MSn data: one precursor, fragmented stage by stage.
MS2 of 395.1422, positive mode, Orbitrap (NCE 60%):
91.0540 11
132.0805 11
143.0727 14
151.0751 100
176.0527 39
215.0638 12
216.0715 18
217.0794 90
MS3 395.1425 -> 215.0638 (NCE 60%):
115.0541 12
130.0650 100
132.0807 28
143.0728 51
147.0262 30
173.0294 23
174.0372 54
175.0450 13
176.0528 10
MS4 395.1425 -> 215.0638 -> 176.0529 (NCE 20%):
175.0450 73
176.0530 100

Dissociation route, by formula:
C22H23N2O3S+ -(C10H12O3)-> C12H11N2S+ -(C2HN)-> C10H10NS+
{"adduct": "[M+H]+", "formula": "C22H22N2O3S", "smiles": "COc1cc(CC(=O)N2CCc3cc(-c4csc(C)n4)ccc32)cc(OC)c1", "name": "2-(3,5-DIMETHOXYPHENYL)-1-[5-(2-METHYL-1,3-THIAZOL-4-YL)-2,3-DIHYDRO-1H-INDOL-1-YL]ETHAN-1-ONE"}
